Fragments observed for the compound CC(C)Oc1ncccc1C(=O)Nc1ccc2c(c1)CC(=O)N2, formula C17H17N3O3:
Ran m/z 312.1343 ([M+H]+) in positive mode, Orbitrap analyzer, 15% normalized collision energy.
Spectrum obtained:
# small peaks [0-5%]
294.125 [C17H16N3O2+]
# mid-size peaks [5-30%]
122.024 [C6H4NO2+], 164.071 [C9H10NO2+], 312.135 [C17H18N3O3+]
# big peaks [30-100%]
140.034, 182.081, 252.077 [C14H10N3O2+], 270.088 [C14H12N3O3+]
